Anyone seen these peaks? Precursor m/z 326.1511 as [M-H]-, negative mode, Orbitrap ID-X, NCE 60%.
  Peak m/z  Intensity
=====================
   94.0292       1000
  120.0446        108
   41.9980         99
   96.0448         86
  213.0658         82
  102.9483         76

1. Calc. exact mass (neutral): 327.1583
2. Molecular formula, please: C18H21N3O3
3. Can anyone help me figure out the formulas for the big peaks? 96.0448 C5H6NO-, 94.0292 C5H4NO-, 41.9980 CNO-
4. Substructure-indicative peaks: 41.9980 = cyanate
5. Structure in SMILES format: O=C(Nc1ccccc1)c1ccc(=O)n(CCN2CCOCC2)c1
6. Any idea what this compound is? 1-[2-(MORPHOLIN-4-YL)ETHYL]-6-OXO-N-PHENYL-1,6-DIHYDROPYRIDINE-3-CARBOXAMIDE
